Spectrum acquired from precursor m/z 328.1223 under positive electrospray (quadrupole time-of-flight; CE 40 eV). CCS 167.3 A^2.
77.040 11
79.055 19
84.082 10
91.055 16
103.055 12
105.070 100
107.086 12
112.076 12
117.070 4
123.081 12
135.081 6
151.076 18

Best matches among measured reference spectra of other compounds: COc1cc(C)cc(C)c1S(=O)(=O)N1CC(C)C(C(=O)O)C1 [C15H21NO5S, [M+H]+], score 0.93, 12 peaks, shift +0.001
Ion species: [M+H]+
What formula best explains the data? C15H21NO5S
Substructures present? carboxylic acid, methoxy, sulfonamide, benzene ring
Translate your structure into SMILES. COc1cc(C)cc(C)c1S(=O)(=O)N(C)C1CC(C(=O)O)C1
